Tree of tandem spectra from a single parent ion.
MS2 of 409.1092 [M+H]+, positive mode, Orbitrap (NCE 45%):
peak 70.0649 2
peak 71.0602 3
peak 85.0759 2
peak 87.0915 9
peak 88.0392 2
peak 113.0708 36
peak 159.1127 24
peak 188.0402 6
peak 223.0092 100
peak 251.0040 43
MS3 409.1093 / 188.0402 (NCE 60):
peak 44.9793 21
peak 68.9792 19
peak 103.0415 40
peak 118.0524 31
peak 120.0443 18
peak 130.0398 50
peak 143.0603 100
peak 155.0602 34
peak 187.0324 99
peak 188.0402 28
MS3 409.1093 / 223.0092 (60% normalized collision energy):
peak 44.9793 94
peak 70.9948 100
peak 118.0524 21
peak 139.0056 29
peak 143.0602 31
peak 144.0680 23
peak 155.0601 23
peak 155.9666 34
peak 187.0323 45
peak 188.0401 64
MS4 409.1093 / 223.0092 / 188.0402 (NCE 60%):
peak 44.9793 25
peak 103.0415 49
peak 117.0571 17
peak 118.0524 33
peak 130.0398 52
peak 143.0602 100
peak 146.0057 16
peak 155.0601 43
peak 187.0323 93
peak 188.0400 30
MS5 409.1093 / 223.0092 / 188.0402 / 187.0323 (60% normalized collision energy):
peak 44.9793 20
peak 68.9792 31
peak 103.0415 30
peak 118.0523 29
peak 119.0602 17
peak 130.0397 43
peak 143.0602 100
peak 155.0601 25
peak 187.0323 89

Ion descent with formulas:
C18H22ClN4O3S+, minus C8H14ClN2O3 gives C10H8N2S+
C18H22ClN4O3S+, minus C8H14N2O3 gives C10H8ClN2S+, minus Cl gives C10H8N2S+, minus H gives C10H7N2S+
Formula	C18H21ClN4O3S
Smiles	C(C)OC(=O)N1CCN(C(=O)Cc2csc(Nc3cccc(Cl)c3)n2)CC1
